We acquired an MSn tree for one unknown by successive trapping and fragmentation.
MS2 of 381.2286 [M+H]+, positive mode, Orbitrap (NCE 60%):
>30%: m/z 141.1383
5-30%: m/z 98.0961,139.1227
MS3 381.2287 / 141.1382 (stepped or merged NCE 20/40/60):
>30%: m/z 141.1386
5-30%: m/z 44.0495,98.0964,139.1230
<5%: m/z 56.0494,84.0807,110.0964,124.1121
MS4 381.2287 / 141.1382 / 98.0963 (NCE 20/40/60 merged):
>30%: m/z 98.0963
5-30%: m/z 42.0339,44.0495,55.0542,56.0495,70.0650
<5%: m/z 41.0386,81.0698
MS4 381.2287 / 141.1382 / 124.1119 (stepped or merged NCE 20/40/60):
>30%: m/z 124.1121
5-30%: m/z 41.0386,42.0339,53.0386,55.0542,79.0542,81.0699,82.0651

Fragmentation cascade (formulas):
C22H29N4O2+, minus C14H12N2O2 gives C8H17N2+, minus C2H5N gives C6H12N+
C22H29N4O2+, minus C14H12N2O2 gives C8H17N2+, minus H3N gives C8H14N+
Q: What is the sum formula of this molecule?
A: C22H28N4O2
Q: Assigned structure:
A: O=C(NCc1ccc(Cn2ccccc2=O)cc1)N1CCN2CCCCC2C1
